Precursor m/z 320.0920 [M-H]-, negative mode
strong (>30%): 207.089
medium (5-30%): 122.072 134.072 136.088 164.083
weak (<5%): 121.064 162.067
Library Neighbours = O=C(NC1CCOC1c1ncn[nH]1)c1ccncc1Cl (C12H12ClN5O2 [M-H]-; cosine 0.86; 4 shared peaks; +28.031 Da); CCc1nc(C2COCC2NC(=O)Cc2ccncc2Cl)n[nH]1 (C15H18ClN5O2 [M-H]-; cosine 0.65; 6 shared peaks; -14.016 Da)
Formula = C14H16ClN5O2
Precursor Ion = C14H15ClN5O2-
Groups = amide, pyridine, aryl chloride
Smiles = CCc1nc(C2COCC2NC(=O)c2ccncc2Cl)n[nH]1
Name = rac-3-chloro-N-[(3R,4R)-4-(5-ethyl-1H-1,2,4-triazol-3-yl)oxolan-3-yl]pyridine-4-carboxamide
Instrument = Bruker timsTOF Pro 2
Collision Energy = 40 eV
Ccs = 173.3
